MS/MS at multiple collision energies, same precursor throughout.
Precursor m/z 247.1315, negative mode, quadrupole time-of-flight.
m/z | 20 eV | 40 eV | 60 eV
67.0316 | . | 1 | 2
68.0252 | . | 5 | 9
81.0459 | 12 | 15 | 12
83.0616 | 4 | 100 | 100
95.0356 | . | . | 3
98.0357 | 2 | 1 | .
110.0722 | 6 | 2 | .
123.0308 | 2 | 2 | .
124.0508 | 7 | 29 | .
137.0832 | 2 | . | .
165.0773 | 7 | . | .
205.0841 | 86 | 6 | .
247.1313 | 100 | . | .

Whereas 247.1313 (C11H15N6O-) is the most intense fragment under gentle conditions, 83.0616 (C4H7N2-) prevails under harsh ones.
ADDUCT	[M-H]-
FORMULA	C11H16N6O
SMILES	Cn1nccc1C(=O)NCc1ncnn1C(C)C
